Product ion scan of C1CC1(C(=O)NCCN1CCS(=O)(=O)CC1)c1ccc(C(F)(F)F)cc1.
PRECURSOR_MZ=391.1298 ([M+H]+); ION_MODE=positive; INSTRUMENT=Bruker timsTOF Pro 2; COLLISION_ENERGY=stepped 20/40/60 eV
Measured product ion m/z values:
116.0623 [5](C9H8+) 145.0453 [5](C10H6F+) 164.0440 [4] 165.0519 [40] 183.0422 [2](C10H6F3+) 185.0581 [43](C10H8F3+) 256.0955 [100] 391.1306 [69](C17H22F3N2O3S+)
